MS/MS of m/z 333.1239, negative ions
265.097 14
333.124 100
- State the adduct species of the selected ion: [M-H]-
- Monoisotopic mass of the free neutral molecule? 334.1317
- Which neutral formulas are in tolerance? C10H24F2N4O2S2 (+0.9 ppm), C18H20F2N2S (-1.0 ppm), C20H18N2O3 (-1.7 ppm); 31 CHNOPSFCl formulas within 5 ppm
- Which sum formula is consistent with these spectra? C20H18N2O3
- Detected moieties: amide; benzene ring; furan
- Inferred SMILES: CCc1ccc(C(=O)Nc2cccc(NC(=O)c3ccco3)c2)cc1
- Which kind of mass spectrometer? Orbitrap ID-X
- Which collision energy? NCE 20
